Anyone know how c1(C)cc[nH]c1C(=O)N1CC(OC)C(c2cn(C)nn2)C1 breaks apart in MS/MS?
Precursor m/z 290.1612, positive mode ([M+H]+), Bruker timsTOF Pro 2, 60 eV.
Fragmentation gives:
> 30 %: [80.050	82.065	94.066	107.061	108.069]
5–30 %: [79.042	81.057	84.056	96.045	98.060	108.045	111.067]
CCS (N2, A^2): 243.7
